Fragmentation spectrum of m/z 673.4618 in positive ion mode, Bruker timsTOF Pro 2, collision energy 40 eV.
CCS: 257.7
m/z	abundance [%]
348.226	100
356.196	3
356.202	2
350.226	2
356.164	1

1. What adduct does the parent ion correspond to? [2M+Na]+
2. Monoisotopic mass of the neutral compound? 325.2365
3. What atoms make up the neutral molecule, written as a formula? C17H31N3O3
